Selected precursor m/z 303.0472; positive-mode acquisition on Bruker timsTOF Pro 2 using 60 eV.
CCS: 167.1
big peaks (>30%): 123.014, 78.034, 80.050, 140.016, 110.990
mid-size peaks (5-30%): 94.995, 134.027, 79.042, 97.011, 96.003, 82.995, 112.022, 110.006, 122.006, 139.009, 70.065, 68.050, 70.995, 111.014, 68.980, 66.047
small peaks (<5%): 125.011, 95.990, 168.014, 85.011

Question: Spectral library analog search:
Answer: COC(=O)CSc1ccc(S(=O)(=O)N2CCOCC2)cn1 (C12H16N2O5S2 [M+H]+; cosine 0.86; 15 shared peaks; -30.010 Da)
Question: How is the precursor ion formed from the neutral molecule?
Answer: [M+H]+
Question: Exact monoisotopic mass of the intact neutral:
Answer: 302.0395
Question: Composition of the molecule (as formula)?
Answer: C11H14N2O4S2
Question: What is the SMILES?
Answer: O=C(O)CSc1ccc(S(=O)(=O)N2CCCC2)cn1
